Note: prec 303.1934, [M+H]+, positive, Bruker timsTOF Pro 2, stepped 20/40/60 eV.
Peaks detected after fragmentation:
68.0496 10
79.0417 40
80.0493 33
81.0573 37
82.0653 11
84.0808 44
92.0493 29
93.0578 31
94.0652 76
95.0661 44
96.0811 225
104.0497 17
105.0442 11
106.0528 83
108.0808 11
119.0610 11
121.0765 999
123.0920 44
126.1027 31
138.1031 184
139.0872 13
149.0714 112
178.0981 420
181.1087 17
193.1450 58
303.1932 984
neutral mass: 302.1855
formula: C15H22N6O
fragments: 178.0981 C9H12N3O+, 138.1031 C7H12N3+, 121.0765 C7H9N2+
smiles: CC(C)c1nnc(CNC(=O)c2cc(N(C)C)ccn2)n1C
name: 4-(dimethylamino)-N-{[4-methyl-5-(propan-2-yl)-4H-1,2,4-triazol-3-yl]methyl}pyridine-2-carboxamide
